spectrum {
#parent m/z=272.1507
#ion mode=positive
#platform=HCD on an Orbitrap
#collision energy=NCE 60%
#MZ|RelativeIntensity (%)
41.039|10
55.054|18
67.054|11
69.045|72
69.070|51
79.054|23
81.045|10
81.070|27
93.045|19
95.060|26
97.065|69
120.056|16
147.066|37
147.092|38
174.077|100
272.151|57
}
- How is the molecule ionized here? [M+H]+
- Exact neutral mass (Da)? 271.1433
- Which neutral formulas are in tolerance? C14H17N5O (+0.4 ppm), C6H19ClFN9 (-0.6 ppm), C10H22FNO6 (+1.1 ppm), C14H25NS2 (+2.1 ppm), C11H18FN5O2 (-3.8 ppm)
- what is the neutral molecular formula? C14H17N5O
- Main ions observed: 174.077 C8H8N5+; 147.066 C7H7N4+; 97.065 C6H9O+; 81.070 C6H9+; 79.054 C6H7+; 69.070 C5H9+; 69.045 C3H5N2+; 55.054 C4H7+
- Structural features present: pyrrolidine, imidazole, pyrimidine
- In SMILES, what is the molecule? c1cn(-c2cc(N3CCC4(CCOC4)C3)ncn2)cn1
